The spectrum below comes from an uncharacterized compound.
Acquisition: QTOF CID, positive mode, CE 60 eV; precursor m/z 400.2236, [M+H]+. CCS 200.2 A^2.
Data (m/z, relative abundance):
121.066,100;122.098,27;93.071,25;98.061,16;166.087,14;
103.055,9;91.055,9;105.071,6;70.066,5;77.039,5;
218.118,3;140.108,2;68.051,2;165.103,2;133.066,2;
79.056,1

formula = C22H29N3O4
smiles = c1cc(OCC(=O)NC2CC2)ccc1C(C)NC(=O)N1CC2CC3CC2C1C3O
